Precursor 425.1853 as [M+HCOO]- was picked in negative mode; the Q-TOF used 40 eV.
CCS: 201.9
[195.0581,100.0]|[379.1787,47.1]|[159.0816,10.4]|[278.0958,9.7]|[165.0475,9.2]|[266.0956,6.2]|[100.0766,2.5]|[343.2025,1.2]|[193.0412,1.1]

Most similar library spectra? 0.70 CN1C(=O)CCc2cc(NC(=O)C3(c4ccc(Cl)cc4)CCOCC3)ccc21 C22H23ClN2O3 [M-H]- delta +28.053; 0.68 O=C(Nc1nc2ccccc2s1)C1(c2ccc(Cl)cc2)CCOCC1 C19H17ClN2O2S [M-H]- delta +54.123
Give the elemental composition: C20H29ClN2O3
Q: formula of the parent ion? C21H30ClN2O5-
Annotate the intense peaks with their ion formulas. 379.1787 C20H28ClN2O3-, 278.0958 C15H17ClNO2-, 195.0581 C11H12ClO-, 165.0475 C10H10Cl-, 159.0816 C11H11O-
Molecular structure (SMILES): CC(C)(C)C(=O)NCCC(=O)NCC1(c2ccc(Cl)cc2)CCOCC1
